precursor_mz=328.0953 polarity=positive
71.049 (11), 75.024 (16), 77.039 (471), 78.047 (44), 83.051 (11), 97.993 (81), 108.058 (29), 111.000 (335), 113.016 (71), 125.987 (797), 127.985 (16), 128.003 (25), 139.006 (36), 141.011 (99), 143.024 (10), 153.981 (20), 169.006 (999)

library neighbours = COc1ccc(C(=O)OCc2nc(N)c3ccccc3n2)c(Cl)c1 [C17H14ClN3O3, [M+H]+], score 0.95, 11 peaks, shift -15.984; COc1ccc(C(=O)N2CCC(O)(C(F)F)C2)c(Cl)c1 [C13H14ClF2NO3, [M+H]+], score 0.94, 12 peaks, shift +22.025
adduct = [M+H]+
candidate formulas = C11H19FNO7P (-0.9 ppm), C15H18ClNO5 (+2.1 ppm), C13H23ClFNOS2 (-4.1 ppm), C16H19ClFNOS (+6.2 ppm); 65 CHNOPSFCl formulas within 10 ppm
formula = C15H18ClNO5
fragments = 169.006 C8H6ClO2+, 125.987 C6H3ClO+, 77.039 C6H5+
smiles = c1c(OC)ccc(C(=O)NC2(CC(=O)O)CCOCC2)c1Cl
instrument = Bruker timsTOF Pro 2
collision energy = 60 eV
ccs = 170.2
